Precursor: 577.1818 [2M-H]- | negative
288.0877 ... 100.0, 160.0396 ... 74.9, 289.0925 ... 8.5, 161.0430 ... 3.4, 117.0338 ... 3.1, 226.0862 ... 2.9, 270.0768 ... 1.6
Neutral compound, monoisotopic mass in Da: 289.0950. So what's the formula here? C15H15NO5. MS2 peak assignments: 288.0877 C15H14NO5-, 160.0396 C9H6NO2-, 117.0338 C8H5O-. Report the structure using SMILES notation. O=C(c1coc2ccccc12)N1CCC(O)(C(=O)O)CC1. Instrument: Bruker timsTOF Pro 2. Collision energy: 60 eV. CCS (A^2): 236.9.
